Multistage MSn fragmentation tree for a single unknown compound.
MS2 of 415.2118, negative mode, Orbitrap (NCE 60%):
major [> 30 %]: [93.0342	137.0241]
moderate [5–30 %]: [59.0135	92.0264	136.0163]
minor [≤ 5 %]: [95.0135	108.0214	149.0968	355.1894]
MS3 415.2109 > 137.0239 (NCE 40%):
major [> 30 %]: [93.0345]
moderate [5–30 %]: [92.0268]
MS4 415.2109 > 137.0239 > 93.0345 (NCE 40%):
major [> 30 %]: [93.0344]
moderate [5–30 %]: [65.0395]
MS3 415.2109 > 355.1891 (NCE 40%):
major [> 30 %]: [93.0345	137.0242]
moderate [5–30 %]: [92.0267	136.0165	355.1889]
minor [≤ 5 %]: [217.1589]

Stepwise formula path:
C24H31O6- -(C17H26O3)-> C7H5O3- -(CO2)-> C6H5O-
C24H31O6- -(C2H4O2)-> C22H27O4-
Q: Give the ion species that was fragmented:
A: [M-H]-
Q: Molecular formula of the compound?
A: C24H32O6
Q: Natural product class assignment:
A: Terpenoids > Sesquiterpenoids > Daucane sesquiterpenoids
Q: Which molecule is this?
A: 8-Daucene-2,4,6-triol, O-(4-Hydroxybenzoyl), 2-Ac
Q: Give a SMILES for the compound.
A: CC(=O)OC1CC(O)(C(C)C)C2C(OC(=O)c3ccc(O)cc3)CC(C)=CCC12C
